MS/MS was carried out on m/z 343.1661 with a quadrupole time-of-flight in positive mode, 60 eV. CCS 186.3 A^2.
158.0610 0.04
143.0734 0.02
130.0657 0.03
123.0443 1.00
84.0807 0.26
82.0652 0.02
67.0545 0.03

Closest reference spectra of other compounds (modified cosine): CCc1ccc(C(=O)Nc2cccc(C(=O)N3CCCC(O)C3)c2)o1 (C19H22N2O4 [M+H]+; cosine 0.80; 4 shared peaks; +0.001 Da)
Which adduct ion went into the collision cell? [M+H]+
Candidate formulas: C19H22N2O4 (+2.5 ppm), C15H26F3O3P (+4.8 ppm), C13H23N6O3P (+5.5 ppm), C9H24Cl2N10 (+7.5 ppm); 56 CHNOPSFCl formulas within 10 ppm
What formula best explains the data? C19H22N2O4
What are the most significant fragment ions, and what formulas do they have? 158.0610 C10H8NO+; 130.0657 C9H8N+; 123.0443 C7H7O2+; 84.0807 C5H10N+
Diagnostic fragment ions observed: 84.0807 = tetrahydropyridinium (piperidine type)
Propose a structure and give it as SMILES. CCc1ccc(C(=O)Nc2cccc(C(=O)OC3CCNCC3)c2)o1
